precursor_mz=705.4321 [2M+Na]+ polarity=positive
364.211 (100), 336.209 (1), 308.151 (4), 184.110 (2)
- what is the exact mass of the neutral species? 341.2216
- State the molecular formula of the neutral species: C19H27N5O
- Any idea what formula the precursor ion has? C38H54N10NaO2+
- Compute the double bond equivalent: 9
- Annotation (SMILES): CC(C)(C)n1ncnc1CNC(=O)NC1CCCc2ccccc2C1
- Instrument: Bruker timsTOF Pro 2
- Which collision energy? 40 eV
- CCS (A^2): 271.2
